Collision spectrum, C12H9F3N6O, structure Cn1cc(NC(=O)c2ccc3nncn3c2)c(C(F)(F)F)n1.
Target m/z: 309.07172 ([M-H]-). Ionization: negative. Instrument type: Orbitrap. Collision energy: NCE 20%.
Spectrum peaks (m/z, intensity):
s (> 30 %): m/z 309.07166 [C12H8F3N6O-]
m (5–30 %): m/z 190.02287 [C6H3F3N3O-] / 271.05466 [C12H5F2N6-] / 291.06124 [C12H6F3N6-]
w (≤ 5 %): m/z 290.05289 / 118.04076 [C6H4N3-] / 174.99938 / 221.03874
